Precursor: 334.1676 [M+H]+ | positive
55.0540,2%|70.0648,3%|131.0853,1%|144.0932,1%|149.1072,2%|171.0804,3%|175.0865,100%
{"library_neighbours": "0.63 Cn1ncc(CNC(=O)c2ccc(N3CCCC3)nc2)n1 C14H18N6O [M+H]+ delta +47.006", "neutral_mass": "333.1590", "candidate_formulas": "C8H22ClF2N9O (-0.2 ppm), C18H24ClN3O (-1.4 ppm), C13H21F2N5O3 (-2.8 ppm), C11H21ClFN9 (+3.2 ppm), C19H19N5O (+4.1 ppm); 17 CHNOPSFCl formulas within 5 ppm", "formula": "C19H19N5O", "diagnostic_ions": "70.0648 = pyrrolinium (proline/pyrrolidine immonium)", "smiles": "c1cc(NC(=O)c2ccc(N3CCCC3)nc2)cc(-c2ccn[nH]2)c1", "instrument": "Orbitrap ID-X", "collision_energy": "NCE 45%"}
